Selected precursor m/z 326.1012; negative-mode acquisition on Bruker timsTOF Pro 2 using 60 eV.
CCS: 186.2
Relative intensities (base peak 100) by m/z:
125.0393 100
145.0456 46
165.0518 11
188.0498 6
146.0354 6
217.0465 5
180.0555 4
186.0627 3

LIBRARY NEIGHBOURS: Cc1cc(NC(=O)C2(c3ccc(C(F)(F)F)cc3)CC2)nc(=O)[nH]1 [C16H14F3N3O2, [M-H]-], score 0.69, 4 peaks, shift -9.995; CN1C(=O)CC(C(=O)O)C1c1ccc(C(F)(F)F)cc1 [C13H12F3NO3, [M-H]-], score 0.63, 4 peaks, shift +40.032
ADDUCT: [M-H]-
NEUTRAL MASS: 327.1082
CANDIDATE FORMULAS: C11H22NO8P (+0.5 ppm), C16H16F3NO3 (+0.8 ppm), C11H19F2N3O4S (+6.2 ppm), C12H23Cl2N3O3 (-9.7 ppm); 54 CHNOPSFCl formulas within 10 ppm
FORMULA: C16H16F3NO3
PRECURSOR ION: C16H15F3NO3-
FRAGMENTS: 217.0465 C13H7F2O-, 165.0518 C10H7F2-, 146.0354 C7H5F3-, 145.0456 C10H6F-, 125.0393 C10H5-
SMILES: O=C(O)C1CCN(C(=O)C2CC2c2ccc(C(F)(F)F)cc2)C1
